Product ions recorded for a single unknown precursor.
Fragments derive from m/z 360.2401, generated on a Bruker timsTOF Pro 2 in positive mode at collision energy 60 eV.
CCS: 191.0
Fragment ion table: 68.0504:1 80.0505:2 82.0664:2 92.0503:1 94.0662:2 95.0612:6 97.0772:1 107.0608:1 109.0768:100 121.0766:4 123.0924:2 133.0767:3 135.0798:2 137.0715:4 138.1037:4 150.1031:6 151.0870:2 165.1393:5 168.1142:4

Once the [M+H]+ adduct is accounted for, M = 360.2401 - 1.0073 = 359.2328 Da.
20 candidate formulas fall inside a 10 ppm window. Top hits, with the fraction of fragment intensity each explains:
C16H30FN5O3 -1.2 ppm, 93%
C19H29N5O2 +1.9 ppm, 95%
C17H34N3O3P -2.7 ppm, 95%
C16H33N5O2S -7.4 ppm, 93%
C24H29N3 -9.3 ppm, 89%
Fragment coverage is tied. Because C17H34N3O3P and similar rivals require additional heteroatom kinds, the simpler C19H29N5O2 is chosen (+1.9 ppm; RDBE 8).
Key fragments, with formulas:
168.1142 C8H14N3O+, loss of C11H16N2O
165.1393 C10H17N2+, loss of C9H13N3O2
150.1031 C8H12N3+, loss of C11H18N2O2
138.1037 C7H12N3+, loss of C12H18N2O2
137.0715 C7H9N2O+, loss of C12H21N3O
133.0767 C8H9N2+, loss of C11H21N3O2
121.0766 C7H9N2+, loss of C12H21N3O2
109.0768 C6H9N2+, loss of C13H21N3O2
95.0612 C5H7N2+, loss of C14H23N3O2
Substructures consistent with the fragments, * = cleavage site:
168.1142 *NC1CCOC1c1cnn(C)c1
165.1393 *Cc1c(C)nn(CC(C)C)c1C
121.0766 *Cc1c(C)nn(C*)c1C
This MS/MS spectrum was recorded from Cc1nn(CC(C)C)c(C)c1CC(=O)NC1CCOC1c1cnn(C)c1, which has the formula C19H29N5O2.
